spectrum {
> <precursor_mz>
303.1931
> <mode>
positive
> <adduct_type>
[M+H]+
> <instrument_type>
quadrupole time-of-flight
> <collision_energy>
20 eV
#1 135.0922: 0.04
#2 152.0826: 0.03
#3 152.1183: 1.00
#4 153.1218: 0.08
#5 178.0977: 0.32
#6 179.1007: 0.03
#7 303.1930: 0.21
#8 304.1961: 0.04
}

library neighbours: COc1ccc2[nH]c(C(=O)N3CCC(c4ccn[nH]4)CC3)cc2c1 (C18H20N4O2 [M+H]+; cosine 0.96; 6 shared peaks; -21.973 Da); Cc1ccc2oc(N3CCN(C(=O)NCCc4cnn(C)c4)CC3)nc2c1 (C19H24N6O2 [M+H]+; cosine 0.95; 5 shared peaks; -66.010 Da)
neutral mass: 302.1855
candidate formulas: C7H24ClFN10 (+0.1 ppm), C15H22N6O (+1.0 ppm), C17H28F2S (-7.1 ppm); 16 CHNOPSFCl formulas within 10 ppm
formula: C15H22N6O
fragments: 178.0977 C9H12N3O+; 152.1183 C8H14N3+; 135.0922 C8H11N2+
smiles: CCc1nn(C)cc1NC(=O)NCc1cc(N(C)C)ccn1
